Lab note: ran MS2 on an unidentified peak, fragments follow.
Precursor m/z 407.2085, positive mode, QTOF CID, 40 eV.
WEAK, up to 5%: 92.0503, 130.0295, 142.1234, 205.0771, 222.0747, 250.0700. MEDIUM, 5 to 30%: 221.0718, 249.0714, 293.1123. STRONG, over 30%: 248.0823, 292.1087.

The [M+H]+ assignment implies a neutral mass of 407.2085 - 1.0073 = 406.2012 Da.
Note: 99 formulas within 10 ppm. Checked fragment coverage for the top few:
C10H25F3N10O4 0.0 ppm, 80%
C16H32ClN6O2P -0.2 ppm, 81%
C23H26N4O3 +1.8 ppm, 82%
C21H31N2O4P -2.3 ppm, 82%
Tie-break: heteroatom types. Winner C23H26N4O3 (+1.8 ppm, RDBE 13); runner-up C21H31N2O4P needs more element kinds.
Reading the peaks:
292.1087 C17H14N3O2+, loss of C6H13NO
248.0823 C15H10N3O+, loss of C8H17NO2
221.0718 C14H9N2O+, loss of C9H18N2O2
142.1234 C8H16NO+, loss of C15H11N3O2
92.0503 C6H6N+, loss of C17H21N3O3
Assign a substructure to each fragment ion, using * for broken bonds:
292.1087 *CCNC(=O)c1nn(-c2ccccc2)c(=O)c2ccccc12
221.0718 *c1nn(-c2ccccc2)c(=O)c2ccccc12
142.1234 *CCN1CC(C)OC(C)C1
Compound: CC1CN(CCNC(=O)c2nn(-c3ccccc3)c(=O)c3ccccc23)CC(C)O1; Formula: C23H26N4O3
